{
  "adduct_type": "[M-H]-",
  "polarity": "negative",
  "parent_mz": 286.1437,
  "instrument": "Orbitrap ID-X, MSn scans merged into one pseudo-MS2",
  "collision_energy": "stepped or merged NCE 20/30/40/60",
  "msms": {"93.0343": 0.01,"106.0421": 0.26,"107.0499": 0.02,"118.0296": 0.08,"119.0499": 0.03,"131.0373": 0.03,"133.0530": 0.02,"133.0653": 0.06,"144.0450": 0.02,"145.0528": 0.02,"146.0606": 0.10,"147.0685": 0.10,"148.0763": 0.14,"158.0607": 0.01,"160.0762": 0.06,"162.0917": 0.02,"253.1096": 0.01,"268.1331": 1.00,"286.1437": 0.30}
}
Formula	C17H21NO3
Smiles	c1(CCNC(C)C(O)c2ccc(O)cc2)ccc(O)cc1
Name	ritodrine
